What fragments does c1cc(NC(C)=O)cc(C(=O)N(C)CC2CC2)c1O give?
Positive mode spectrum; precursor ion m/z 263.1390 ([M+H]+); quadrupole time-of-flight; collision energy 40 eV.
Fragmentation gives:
| Product m/z | intensity | label |
| :--- | :--- | :--- |
| 80.050 | 32 | C5H6N+ |
| 86.097 | 14 | C5H12N+ |
| 108.045 | 69 | C6H6NO+ |
| 110.061 | 16 | C6H8NO+ |
| 122.060 | 13 | C7H8NO+ |
| 136.040 | 28 | C7H6NO2+ |
| 150.056 | 21 | C8H8NO2+ |
| 178.051 | 100 | C9H8NO3+ |
CCS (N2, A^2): 160.4
